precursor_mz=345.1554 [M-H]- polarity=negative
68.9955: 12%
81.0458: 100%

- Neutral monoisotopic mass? 346.1617
- From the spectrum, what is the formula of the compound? C15H21F3N4O2
- Notes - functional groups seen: amide, piperidine, pyrazole, trifluoromethyl
- What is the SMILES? N1(C(=O)C(F)(F)F)CCC(CNC(=O)c2cc(C)nn2CC)CC1
- Instrument: Bruker timsTOF Pro 2
- Collision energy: 40 eV
- Collision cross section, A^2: 182.5
